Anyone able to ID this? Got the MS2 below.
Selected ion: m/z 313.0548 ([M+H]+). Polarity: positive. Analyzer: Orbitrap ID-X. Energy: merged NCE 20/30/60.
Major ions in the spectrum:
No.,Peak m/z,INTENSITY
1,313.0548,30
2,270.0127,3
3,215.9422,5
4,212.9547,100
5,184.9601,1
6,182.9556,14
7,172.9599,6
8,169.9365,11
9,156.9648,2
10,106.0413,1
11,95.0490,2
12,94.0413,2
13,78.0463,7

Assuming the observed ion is [M+H]+, M is 313.0548 - 1.0073 = 312.0475 Da.
Allowing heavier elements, C13H17BrN2O2 fits at +0.6 ppm (RDBE 6).
Main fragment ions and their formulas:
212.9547 C8H6BrO2+, loss of C5H12N2
172.9599 C6H6BrO+, loss of C7H12N2O
169.9365 C6H3BrO+, loss of C7H15N2O
78.0463 C6H6+, loss of C7H12BrN2O2
Hence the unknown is COc1ccc(Br)cc1C(=O)N1CCN(C)CC1, corresponding to C13H17BrN2O2.
